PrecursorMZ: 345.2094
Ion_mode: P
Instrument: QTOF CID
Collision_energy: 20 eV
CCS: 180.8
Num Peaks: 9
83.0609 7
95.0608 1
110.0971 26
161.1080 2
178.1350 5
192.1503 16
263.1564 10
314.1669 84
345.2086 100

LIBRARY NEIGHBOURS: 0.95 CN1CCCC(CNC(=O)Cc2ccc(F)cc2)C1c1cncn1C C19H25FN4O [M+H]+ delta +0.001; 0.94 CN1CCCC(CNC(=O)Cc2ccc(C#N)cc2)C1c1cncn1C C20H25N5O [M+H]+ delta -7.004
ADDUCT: [M+H]+
CANDIDATE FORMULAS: C10H28N6O7 (+0.5 ppm), C11H27ClF2N8 (+1.7 ppm), C19H25FN4O (+2.6 ppm); 31 CHNOPSFCl formulas within 10 ppm
FORMULA: C19H25FN4O
FRAGMENTS: 314.1669 C18H21FN3O+; 263.1564 C15H20FN2O+; 110.0971 C7H12N+; 83.0609 C4H7N2+
NEUTRAL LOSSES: CH5N (methylamine) to 314.1669
SMILES: CN1CCCC(CNC(=O)Cc2ccccc2F)C1c1cncn1C
NAME: 2-(2-fluorophenyl)-N-{[(2R,3S)-1-methyl-2-(1-methyl-1H-imidazol-5-yl)piperidin-3-yl]methyl}acetamide
